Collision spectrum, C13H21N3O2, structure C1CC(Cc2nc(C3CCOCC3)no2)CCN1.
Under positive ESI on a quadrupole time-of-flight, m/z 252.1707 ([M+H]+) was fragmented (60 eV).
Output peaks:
- 30-100%: 80.0494,82.0650
- 5-30%: 67.0417,83.0490
- 0-5%: 65.0383
Collision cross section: 156.6
